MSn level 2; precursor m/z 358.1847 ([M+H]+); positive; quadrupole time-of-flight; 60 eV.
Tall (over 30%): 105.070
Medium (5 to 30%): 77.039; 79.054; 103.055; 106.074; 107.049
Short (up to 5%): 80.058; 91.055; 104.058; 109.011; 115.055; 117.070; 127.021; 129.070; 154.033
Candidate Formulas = C18H26ClF2N3 (-2.5 ppm), C21H27NO2S (+3.3 ppm), C13H23F4N5O2 (-3.8 ppm), C18H25F2NO4 (+6.3 ppm), C15H32FNO3S2 (-9.4 ppm); 48 CHNOPSFCl formulas within 10 ppm
Formula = C21H27NO2S
Fragments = 109.011 C6H5S+; 105.070 C8H9+; 103.055 C8H7+; 79.054 C6H7+; 77.039 C6H5+
Smiles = CCS(=O)(=O)c1ccc(CNC(Cc2ccccc2C)C2CC2)cc1
Name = [1-cyclopropyl-2-(2-methylphenyl)ethyl]({[4-(ethanesulfonyl)phenyl]methyl})amine
